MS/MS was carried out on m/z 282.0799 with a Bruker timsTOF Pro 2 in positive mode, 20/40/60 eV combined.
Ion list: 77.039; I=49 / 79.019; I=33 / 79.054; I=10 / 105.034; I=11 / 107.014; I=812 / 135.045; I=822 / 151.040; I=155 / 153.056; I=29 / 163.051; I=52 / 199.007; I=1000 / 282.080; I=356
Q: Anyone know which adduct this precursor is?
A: [M+H-H2O]+
Q: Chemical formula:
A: C13H17NO5S
Q: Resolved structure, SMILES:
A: CN(C1(CO)CC1)S(=O)(=O)c1ccc2c(c1)OCCO2
